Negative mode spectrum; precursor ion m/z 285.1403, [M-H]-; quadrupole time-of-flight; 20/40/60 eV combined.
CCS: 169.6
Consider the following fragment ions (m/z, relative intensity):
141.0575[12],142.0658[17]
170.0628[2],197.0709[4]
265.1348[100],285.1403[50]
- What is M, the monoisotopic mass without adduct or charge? 286.1481
- Which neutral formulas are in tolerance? C17H19FN2O (-2.0 ppm), C19H23Cl (-4.4 ppm), C16H24ClFO (-8.4 ppm), C17H22N2S (-9.8 ppm); 22 CHNOPSFCl formulas within 10 ppm
- Formula: C17H19FN2O
- Tentative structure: c1cccc(-c2ccc(C(=O)N3CCCC(CF)C3)[nH]2)c1
